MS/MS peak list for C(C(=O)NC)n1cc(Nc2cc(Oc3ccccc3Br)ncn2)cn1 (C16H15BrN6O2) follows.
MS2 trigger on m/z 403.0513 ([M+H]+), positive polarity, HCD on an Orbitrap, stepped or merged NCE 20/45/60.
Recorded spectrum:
intense [30-100%]: 170.0475, 317.0030, 403.0510 | moderate [5-30%]: 69.0446, 136.0505, 181.9600, 210.0663, 344.0136
